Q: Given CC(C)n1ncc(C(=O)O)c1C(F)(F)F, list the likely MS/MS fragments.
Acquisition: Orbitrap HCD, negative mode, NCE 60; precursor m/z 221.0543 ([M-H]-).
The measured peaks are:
50.0031 (12), 68.9952 (24, CF3-), 85.9968 (21), 92.9952 (28), 106.0030 (100), 134.0091 (10, C4HF3N2-), 135.0169 (19, C4H2F3N2-), 177.0638 (9, C7H8F3N2-)
